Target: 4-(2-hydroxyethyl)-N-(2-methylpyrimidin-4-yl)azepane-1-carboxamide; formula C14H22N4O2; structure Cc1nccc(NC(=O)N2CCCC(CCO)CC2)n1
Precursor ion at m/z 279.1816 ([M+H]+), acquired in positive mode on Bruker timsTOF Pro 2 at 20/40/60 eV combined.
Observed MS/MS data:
(79.055 30) "C6H7+" / (81.071 44) "C6H9+" / (84.082 21) "C5H10N+" / (95.025 33) / (96.082 48) "C6H10N+"
(109.102 60) "C8H13+" / (110.072 24) "C5H8N3+" / (110.098 34) "C7H12N+" / (111.056 81) "C5H7N2O+" / (124.113 32) "C8H14N+"
(136.051 1000) "C6H6N3O+" / (140.108 26) "C8H14NO+" / (144.139 676) "C8H18NO+" / (152.108 104) "C9H14NO+" / (170.118 46) "C9H16NO2+"
(279.182 539) "C14H23N4O2+"
